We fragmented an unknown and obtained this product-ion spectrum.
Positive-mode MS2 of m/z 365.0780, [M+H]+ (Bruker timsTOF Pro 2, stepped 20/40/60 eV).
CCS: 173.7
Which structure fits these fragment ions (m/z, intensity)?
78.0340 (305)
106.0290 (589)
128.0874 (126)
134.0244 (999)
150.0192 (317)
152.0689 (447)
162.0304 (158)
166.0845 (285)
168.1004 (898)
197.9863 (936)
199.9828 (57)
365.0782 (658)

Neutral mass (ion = [M+H]+): 365.0780 - 1.0073 = 364.0707 Da.
Taking C14H15F3N2O4S from the 151 candidates at 10 ppm (+0.7 ppm error, RDBE 7).
My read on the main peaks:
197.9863 C7H4NO4S+, loss of C7H12F3N
168.1004 C7H13F3N+, loss of C7H3NO4S
166.0845 C7H11F3N+, loss of C7H5NO4S
152.0689 C6H9F3N+, loss of C8H7NO4S
128.0874 C7H11FN+, loss of C7H5F2NO4S
106.0290 C6H4NO+, loss of C8H12F3NO3S
Fragmentation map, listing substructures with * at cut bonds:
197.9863 *S(=O)(=O)c1ccc2[nH]c(=O)oc2c1
168.1004 *N1CCCC(C(F)(F)F)C1C
166.0845 *N1CCCC(C(F)(F)F)C1C
152.0689 *C1C(C(F)(F)F)CCCN1*
Assigned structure CC1C(C(F)(F)F)CCCN1S(=O)(=O)c1ccc2[nH]c(=O)oc2c1; molecular formula C14H15F3N2O4S.
